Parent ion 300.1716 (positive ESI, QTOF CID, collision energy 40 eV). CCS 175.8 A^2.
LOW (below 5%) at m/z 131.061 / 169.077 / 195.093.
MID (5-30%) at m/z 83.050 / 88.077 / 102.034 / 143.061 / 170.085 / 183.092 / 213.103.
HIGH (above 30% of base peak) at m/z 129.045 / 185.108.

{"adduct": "[M+H]+", "neutral_mass": "299.1634", "formula": "C17H21N3O2", "smiles": "CC1CN(c2ccc(C#N)cc2)CC1C(=O)N1CCOCC1"}
